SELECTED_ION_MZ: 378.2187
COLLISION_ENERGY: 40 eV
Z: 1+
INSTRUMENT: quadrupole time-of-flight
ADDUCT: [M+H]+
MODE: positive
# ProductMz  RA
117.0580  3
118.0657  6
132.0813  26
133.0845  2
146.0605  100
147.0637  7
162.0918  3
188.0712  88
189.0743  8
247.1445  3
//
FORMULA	C23H27N3O2
SMILES	CC(=O)N1CCc2cc(C(=O)N(C(C)C)C3CCCc4cccnc43)ccc21
